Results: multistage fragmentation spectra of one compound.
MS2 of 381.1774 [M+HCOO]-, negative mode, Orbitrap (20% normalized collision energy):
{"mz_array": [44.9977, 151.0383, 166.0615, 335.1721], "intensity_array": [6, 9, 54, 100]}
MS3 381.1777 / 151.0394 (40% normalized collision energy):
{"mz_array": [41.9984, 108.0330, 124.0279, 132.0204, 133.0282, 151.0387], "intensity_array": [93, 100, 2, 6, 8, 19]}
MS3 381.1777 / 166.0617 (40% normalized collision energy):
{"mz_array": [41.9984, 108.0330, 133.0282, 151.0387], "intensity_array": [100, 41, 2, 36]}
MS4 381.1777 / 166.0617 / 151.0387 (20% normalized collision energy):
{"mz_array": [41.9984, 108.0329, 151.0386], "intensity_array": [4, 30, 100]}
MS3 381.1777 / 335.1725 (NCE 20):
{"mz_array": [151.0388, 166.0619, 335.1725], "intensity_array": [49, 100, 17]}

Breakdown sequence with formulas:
C17H25N4O6-, minus C10H17NO4 gives C7H8N3O2-, minus CH3 gives C6H5N3O2-
C17H25N4O6-, minus CH2O2 gives C16H23N4O4-
formula	C16H24N4O4
smiles	COc1ncc(NC(=O)NC2CC(C)(C)OC2(C)C)cc1C(N)=O
